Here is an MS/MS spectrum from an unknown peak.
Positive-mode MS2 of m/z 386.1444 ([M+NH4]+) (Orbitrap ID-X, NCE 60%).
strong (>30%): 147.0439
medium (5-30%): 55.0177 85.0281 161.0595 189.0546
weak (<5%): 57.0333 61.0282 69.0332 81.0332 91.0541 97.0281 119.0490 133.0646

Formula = C17H20O9
Class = Organooxygen compounds / Carbohydrates and carbohydrate conjugates
Np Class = Shikimates and Phenylpropanoids / Coumarins
Name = Cnidioside A
Smiles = O=C(O)CCc1cc2ccoc2cc1OC1OC(CO)C(O)C(O)C1O
